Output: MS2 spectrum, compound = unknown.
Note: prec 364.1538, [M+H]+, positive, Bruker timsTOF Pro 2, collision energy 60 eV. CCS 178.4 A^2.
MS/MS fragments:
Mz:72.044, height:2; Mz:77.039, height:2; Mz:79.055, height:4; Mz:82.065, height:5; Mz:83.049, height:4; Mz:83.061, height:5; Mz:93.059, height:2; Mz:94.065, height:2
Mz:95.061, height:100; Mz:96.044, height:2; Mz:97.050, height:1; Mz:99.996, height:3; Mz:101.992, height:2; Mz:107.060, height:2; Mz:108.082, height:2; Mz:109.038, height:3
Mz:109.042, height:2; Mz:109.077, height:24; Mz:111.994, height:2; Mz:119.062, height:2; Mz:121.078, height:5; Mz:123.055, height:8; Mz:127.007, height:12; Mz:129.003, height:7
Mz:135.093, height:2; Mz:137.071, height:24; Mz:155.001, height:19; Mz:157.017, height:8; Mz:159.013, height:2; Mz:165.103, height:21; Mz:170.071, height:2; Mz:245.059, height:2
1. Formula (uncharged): C17H22ClN5O2
2. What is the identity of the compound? 5-chloro-N,N-dimethyl-6-{[(2R,3S)-2-(1-methyl-1H-pyrazol-4-yl)oxan-3-yl]amino}pyridine-3-carboxamide
3. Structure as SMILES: CN(C)C(=O)c1cnc(NC2CCCOC2c2cnn(C)c2)c(Cl)c1
